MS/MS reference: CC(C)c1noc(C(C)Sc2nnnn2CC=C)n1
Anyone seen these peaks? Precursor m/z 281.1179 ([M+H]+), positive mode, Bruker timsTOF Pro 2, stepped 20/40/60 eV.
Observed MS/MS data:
STRONG (30-100%) at m/z 101.0174 [C3H5N2S+] / 171.0593 [C7H11N2OS+].
MEDIUM (5-30%) at m/z 143.0645 [C6H11N2S+] / 281.1183 [C11H17N6OS+] / 139.0873 [C7H11N2O+] / 74.0069 / 129.0125 [C4H5N2OS+] / 140.0945 / 169.0547 [C6H9N4S+] / 111.0671 [C4H7N4+] / 115.0331.
WEAK (0-5%) at m/z 141.0490 [C6H9N2S+] / 197.0498 / 143.0396 [C4H7N4S+] / 100.0224 / 198.0703 / 238.1021 / 180.1264.
